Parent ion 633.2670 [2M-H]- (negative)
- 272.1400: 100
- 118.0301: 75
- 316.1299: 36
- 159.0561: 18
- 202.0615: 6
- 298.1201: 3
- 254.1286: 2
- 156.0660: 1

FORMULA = C16H19N3O4
SMILES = CCC(C)C(NC(=O)c1cc(-c2ccccc2O)[nH]n1)C(=O)O
NAME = (2S,3S)-2-{[5-(2-hydroxyphenyl)-1H-pyrazol-3-yl]formamido}-3-methylpentanoic acid
INSTRUMENT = Bruker timsTOF Pro 2
COLLISION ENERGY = 60 eV
CCS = 259.0
